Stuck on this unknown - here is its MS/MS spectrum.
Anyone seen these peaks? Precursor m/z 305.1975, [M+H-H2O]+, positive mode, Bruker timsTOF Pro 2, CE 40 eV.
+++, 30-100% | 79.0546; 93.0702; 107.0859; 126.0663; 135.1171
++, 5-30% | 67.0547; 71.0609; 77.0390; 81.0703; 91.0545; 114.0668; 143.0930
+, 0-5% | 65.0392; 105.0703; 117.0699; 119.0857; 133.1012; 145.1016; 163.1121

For [M+H-H2O]+ the neutral molecule weighs 305.1975 + 17.0033 = 322.2008.
The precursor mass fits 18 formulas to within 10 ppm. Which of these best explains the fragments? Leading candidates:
C16H26N4O3 +0.9 ppm, 100%
C13H27FN4O4 -2.6 ppm, 85%
C10H27N8O2P +4.1 ppm, 99%
C9H23FN10O2 +5.7 ppm, 99%
C13H30N4O3S -9.5 ppm, 85%
Tied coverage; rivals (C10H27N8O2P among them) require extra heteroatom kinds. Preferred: C16H26N4O3, +0.9 ppm, RDBE 6.
Fragments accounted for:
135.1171 C10H15+, loss of C6H10N4O2
126.0663 C5H8N3O+, loss of C11H17NO
107.0859 C8H11+, loss of C8H14N4O2
93.0702 C7H9+, loss of C9H16N4O2
91.0545 C7H7+, loss of C9H18N4O2
81.0703 C6H9+, loss of C10H16N4O2
79.0546 C6H7+, loss of C10H18N4O2
77.0390 C6H5+, loss of C10H20N4O2
67.0547 C5H7+, loss of C11H18N4O2
Each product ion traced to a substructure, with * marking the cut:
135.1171 *C1CC(*)(C2CCCCC2)C1
126.0663 *Cc1nc(N(C)C)no1
81.0703 *C1CCCCC1
67.0547 *CCCCC*
Record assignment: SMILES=CN(C)c1noc(CNC(=O)C2CC(O)(C3CCCCC3)C2)n1; formula=C16H26N4O3
